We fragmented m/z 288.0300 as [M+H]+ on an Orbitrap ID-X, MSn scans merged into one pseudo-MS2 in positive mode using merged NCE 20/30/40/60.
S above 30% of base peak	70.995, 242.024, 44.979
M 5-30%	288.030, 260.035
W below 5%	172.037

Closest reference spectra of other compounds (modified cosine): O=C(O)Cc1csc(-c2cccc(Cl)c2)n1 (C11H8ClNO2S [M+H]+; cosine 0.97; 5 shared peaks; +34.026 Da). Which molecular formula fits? C12H8F3NO2S. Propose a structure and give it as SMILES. O=C(O)Cc1csc(-c2cccc(C(F)(F)F)c2)n1.
